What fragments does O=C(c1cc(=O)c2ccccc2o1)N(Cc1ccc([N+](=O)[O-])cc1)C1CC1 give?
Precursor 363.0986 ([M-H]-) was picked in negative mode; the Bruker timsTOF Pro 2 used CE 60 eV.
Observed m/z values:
strong (>30%): 117.0353 119.0513 93.0354
medium (5-30%): 136.0412 122.0239 131.0516 155.0508 188.0352
